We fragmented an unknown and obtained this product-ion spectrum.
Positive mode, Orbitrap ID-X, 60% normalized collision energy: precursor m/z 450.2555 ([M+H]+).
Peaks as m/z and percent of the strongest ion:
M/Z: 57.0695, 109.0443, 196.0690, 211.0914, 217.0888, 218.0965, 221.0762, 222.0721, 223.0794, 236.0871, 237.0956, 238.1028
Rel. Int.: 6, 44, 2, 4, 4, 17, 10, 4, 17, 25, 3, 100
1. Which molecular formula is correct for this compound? C27H32FN3O2
2. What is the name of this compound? 1-({1-[(4-FLUOROPHENYL)METHYL]-1H-INDOL-2-YL}METHYL)-N-[(OXOLAN-2-YL)METHYL]PIPERIDINE-4-CARBOXAMIDE
3. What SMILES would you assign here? O=C(NCC1CCCO1)C1CCN(Cc2cc3ccccc3n2Cc2ccc(F)cc2)CC1
